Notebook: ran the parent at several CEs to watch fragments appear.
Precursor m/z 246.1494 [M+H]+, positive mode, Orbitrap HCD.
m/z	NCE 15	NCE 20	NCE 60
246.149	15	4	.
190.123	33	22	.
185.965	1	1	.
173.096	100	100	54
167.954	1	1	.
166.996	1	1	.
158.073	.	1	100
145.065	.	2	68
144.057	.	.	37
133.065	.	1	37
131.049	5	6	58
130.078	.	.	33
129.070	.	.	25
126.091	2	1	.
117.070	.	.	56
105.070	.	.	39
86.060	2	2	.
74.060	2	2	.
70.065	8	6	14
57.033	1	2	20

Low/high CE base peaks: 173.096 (C12H13O+) / 158.073 (C11H10O+).
Q: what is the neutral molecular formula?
C15H19NO2
What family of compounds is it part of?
Organoheterocyclic compounds > Coumarans
Exam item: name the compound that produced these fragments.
Tasimelteon
Please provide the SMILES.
C1(CNC(=O)CC)CC1c1cccc2c1CCO2
